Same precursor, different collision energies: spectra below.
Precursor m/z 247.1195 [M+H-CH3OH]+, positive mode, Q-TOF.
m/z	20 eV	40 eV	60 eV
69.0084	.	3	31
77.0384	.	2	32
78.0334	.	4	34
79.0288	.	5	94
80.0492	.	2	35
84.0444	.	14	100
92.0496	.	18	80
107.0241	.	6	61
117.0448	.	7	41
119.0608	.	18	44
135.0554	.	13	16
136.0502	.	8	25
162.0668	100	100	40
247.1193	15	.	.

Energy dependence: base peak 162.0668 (C8H8N3O+) at low CE -> 84.0444 (C4H6NO+) at high CE.
Q: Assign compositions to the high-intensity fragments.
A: 162.0668 C8H8N3O+; 136.0502 C6H6N3O+; 119.0608 C7H7N2+; 117.0448 C7H5N2+; 107.0241 C5H3N2O+; 92.0496 C6H6N+; 84.0444 C4H6NO+; 80.0492 C5H6N+
Q: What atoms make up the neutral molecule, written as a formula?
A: C13H18N4O3
Q: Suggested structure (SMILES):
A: COC1CN(C(=O)Nc2ccc(C3CC3)nn2)CCO1
